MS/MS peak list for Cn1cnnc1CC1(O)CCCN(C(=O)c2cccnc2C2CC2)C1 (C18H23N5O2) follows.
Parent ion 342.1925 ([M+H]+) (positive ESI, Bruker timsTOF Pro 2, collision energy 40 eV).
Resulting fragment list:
91.0546:7.4  96.0813:5.1[C6H10N+]  98.0717:4.7[C4H8N3+]  117.0578:11.4[C8H7N+]  118.0655:37.2[C8H8N+]  146.0605:100.0[C9H8NO+]  148.0764:3.2[C9H10NO+]  175.0870:2.6[C10H11N2O+]  179.1294:4.2[C9H15N4+]  245.1288:27.3[C14H17N2O2+]
Ion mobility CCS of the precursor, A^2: 181.0
